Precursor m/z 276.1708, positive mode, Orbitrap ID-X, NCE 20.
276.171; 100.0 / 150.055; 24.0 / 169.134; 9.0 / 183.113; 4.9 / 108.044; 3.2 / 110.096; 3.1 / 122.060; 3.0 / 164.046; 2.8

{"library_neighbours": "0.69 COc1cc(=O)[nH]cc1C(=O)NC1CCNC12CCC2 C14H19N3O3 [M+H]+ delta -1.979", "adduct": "[M+H]+", "candidate_formulas": "C15H21N3O2 (+0.5 ppm), C8H21N9S (-2.0 ppm), C12H22FN3O3 (-3.6 ppm), C10H22ClN7 (+3.6 ppm)", "formula": "C15H21N3O2", "groups": "amide, secondary amine, pyridine, pyrrolidine", "smiles": "c1cccc(COCC(=O)NC23CCCC2NCC3)n1"}
